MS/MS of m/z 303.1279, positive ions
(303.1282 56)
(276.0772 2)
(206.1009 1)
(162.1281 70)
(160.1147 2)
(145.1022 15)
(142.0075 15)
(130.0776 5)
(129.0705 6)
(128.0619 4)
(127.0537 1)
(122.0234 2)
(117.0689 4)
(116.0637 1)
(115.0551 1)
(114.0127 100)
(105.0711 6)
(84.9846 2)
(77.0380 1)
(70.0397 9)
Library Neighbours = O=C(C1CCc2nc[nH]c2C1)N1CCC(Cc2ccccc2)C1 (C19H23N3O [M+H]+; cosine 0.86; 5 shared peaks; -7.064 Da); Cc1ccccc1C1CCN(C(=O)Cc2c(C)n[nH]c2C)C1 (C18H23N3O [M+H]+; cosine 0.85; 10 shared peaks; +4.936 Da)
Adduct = [M+H]+
Neutral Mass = 302.1201
Candidate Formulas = C16H24Cl2O (+0.7 ppm), C15H18N4OS (+1.6 ppm), C14H20ClFN2O2 (+2.9 ppm), C10H13F3N8 (-3.0 ppm), C14H23ClN2OS (-4.4 ppm); 40 CHNOPSFCl formulas within 10 ppm
Formula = C15H18N4OS
Precursor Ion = C15H19N4OS+
Fragments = 162.1281 C11H16N+; 145.1022 C11H13+; 142.0075 C4H4N3OS+; 114.0127 C3H4N3S+; 70.0397 C2H4N3+
Smiles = Cc1ccccc1C1CCN(C(=O)CSc2nnc[nH]2)C1
Instrument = Bruker timsTOF Pro 2
Collision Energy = 20/40/60 eV combined
Ccs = 174.8
